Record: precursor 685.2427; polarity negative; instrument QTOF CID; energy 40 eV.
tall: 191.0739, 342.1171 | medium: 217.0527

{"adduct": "[2M-H]-", "formula": "C17H15F2N5O", "fragments": "342.1171 C17H14F2N5O-, 191.0739 C9H8FN4-", "smiles": "N(Cc1nc(-c2ccc(F)cc2)n[nH]1)C(=O)NCc1cccc(F)c1"}
